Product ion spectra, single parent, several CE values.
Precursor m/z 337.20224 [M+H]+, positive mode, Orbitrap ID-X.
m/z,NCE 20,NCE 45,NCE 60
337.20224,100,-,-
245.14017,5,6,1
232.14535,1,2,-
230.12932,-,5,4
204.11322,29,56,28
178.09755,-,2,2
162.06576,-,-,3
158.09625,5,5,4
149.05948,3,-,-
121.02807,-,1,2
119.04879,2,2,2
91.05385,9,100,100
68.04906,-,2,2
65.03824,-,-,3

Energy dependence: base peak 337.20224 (C20H25N4O+) at low CE -> 91.05385 (C7H7+) at high CE.
Determine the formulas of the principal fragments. 204.11322 C11H14N3O+; 91.05385 C7H7+. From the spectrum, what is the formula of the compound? C20H24N4O. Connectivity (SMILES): c12cnc(N3CCN(Cc4ccccc4)CC3)nc1CC(C)CC2=O.
